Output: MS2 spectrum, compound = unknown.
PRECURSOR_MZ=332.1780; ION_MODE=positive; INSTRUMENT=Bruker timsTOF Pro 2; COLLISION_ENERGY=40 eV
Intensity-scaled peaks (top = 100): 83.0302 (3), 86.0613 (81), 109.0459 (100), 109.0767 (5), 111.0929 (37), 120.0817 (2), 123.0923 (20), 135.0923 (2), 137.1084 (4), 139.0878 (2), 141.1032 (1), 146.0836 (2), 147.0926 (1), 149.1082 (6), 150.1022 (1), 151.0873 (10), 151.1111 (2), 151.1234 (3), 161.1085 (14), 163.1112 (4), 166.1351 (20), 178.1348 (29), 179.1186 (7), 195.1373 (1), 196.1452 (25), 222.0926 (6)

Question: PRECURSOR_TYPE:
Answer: [M+H]+
Question: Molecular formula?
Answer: C18H22FN3O2
Question: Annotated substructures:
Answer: amide, benzene ring, pyrazole, aryl fluoride
Question: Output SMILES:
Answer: Cc1nn(C)c(C)c1C1OCCC1NC(=O)Cc1ccccc1F
